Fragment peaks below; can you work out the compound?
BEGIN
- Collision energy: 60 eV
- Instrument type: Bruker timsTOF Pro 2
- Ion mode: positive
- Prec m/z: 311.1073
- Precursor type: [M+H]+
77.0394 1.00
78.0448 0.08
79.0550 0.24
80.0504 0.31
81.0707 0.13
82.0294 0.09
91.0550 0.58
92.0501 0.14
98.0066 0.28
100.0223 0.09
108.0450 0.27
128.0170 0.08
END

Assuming [M+H]+, what neutral mass results? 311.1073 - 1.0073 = 310.1000 Da.
10 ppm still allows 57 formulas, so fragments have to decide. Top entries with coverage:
C15H14N6S -0.1 ppm, 100%
C9H13F3N6O3 -0.3 ppm, 100%
C14H18N2O4S +4.2 ppm, 100%
The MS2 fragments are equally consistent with C14H18N2O4S and with C15H14N6S; C14H18N2O4S is the formula (+4.2 ppm, RDBE 7).
Key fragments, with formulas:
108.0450 C6H6NO+, loss of C8H13NO3S
98.0066 C4H4NS+, loss of C10H15NO4
92.0501 C6H6N+, loss of C8H13NO4S
91.0550 C7H7+, loss of C7H12N2O4S
82.0294 C4H4NO+, loss of C10H15NO3S
81.0707 C6H9+, loss of C8H10N2O4S
80.0504 C5H6N+, loss of C9H13NO4S
79.0550 C6H7+, loss of C8H12N2O4S
77.0394 C6H5+, loss of C8H14N2O4S
Rough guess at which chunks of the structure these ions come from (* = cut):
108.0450 *C(=O)c1ncccc1*
80.0504 *c1cccnc1*
Verdict: 3-methanesulfonyl-N-{6-oxaspiro[3.4]octan-2-yl}pyridine-2-carboxamide, formula C14H18N2O4S, SMILES CS(=O)(=O)c1cccnc1C(=O)NC1CC2(CCOC2)C1.
